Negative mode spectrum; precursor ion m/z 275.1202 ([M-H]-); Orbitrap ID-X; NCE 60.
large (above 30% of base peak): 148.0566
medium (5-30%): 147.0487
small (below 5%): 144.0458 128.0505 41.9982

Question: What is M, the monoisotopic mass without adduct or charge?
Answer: 276.1274
Question: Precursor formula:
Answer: C15H16FN2O2-
Question: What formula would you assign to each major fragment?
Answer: 148.0566 C9H7FN-; 147.0487 C9H6FN-; 144.0458 C9H6NO-; 128.0505 C9H6N-
Question: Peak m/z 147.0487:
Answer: C9H6FN-
Question: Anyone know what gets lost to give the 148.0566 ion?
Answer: C6H9NO2
Question: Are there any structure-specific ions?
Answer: 41.9982 = cyanate
Question: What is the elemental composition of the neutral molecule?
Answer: C15H17FN2O2
Question: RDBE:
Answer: 8
Question: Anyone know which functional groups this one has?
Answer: amide; alcohol; benzene ring; indole; aryl fluoride
Question: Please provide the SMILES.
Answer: Cc1cc(F)cc2[nH]c(C(=O)NC3(CCO)CC3)cc12
